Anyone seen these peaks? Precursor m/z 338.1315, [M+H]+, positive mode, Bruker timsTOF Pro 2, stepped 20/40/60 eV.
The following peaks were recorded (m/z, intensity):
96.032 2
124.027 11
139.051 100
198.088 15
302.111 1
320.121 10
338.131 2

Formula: C16H17F2N3O3
Precursor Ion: C16H18F2N3O3+
Neutral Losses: H2O (water) to 320.121
Rdbe: 9
Smiles: COc1cc(C(=O)N2CC(O)CC2c2ccc(F)c(F)c2)nn1C
